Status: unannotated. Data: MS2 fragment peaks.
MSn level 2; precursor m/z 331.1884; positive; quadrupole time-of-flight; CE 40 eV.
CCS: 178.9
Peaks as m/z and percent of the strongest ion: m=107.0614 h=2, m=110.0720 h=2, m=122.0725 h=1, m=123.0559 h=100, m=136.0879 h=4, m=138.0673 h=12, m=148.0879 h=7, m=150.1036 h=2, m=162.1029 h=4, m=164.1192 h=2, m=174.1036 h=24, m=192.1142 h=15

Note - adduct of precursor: [M+H]+
Formula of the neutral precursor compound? C16H22N6O2
Title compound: N-{[(2R,5S)-5-(3-cyclopropyl-1H-1,2,4-triazol-5-yl)oxolan-2-yl]methyl}-1,4-dimethyl-1H-pyrazole-3-carboxamide
Putative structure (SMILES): C1CC(c2nc(C3CC3)n[nH]2)OC1CNC(=O)c1nn(C)cc1C
